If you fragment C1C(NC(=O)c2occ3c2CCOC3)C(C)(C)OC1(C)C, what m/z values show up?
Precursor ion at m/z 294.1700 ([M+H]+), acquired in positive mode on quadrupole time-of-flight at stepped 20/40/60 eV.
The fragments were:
65.0389 7 C5H5+
67.0545 6 C5H7+
81.0700 5 C6H9+
93.0338 10 C6H5O+
109.1015 37 C8H13+
121.0290 65 C7H5O2+
127.1124 4 C8H15O+
151.0397 100 C8H7O3+
168.0663 27 C8H10NO3+
180.0660 2 C9H10NO3+
218.1177 2 C13H16NO2+
220.0973 18 C12H14NO3+
236.1286 3 C13H18NO3+
238.1080 13 C12H16NO4+
276.1599 44 C16H22NO3+
294.1704 53 C16H24NO4+
Collision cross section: 172.0
